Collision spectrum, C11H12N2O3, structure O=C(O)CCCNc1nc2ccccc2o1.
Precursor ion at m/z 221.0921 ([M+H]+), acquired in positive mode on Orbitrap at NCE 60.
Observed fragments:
41.038  18.6 (C3H5+)
43.018  51.7 (C2H3O+)
45.033  48.2 (C2H5O+)
65.038  30.7
69.033  33.6 (C4H5O+)
80.049  6.3
87.044  13.3 (C4H7O2+)
93.033  13.2
111.044  14.4
135.055  100.0 (C7H7N2O+)
147.055  17.1 (C8H7N2O+)
185.071  11.1 (C11H9N2O+)
